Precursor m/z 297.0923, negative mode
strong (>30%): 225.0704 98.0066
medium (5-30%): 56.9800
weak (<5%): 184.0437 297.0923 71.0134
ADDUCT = [M-H]-
CANDIDATE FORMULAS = C13H16ClFN4O (-0.3 ppm), C13H15F5O2 (+1.2 ppm), C13H18N2O4S (+2.8 ppm), C10H17ClF2N4O2 (-4.1 ppm); 22 CHNOPSFCl formulas within 5 ppm
FORMULA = C13H18N2O4S
FRAGMENTS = 225.0704 C10H13N2O2S-, 98.0066 C4H4NS-
GROUPS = carboxylic acid, amide
SMILES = Cc1nscc1C(=O)N(CCC(=O)O)CC1CCCO1
INSTRUMENT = Orbitrap ID-X
COLLISION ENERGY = NCE 30%
